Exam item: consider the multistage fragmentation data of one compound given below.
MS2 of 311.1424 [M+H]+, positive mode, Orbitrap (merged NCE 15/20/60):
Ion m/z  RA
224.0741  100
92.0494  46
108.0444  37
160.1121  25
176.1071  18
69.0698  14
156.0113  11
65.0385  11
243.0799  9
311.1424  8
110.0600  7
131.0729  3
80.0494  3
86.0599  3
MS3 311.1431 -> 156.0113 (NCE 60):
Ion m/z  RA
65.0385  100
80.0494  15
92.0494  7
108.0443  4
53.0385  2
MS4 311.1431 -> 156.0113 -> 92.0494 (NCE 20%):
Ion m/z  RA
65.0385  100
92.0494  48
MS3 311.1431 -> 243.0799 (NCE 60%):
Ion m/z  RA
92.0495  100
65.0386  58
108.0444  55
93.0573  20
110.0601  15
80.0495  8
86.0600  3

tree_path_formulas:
C15H23N2O3S+ -(C9H17NO)-> C6H6NO2S+ -(O2S)-> C6H6N+
C15H23N2O3S+ -(C5H8)-> C10H15N2O3S+
FORMULA	C15H22N2O3S
SMILES	O=S(=O)(c1ccc(NC2CCCC2)cc1)N1CCOCC1
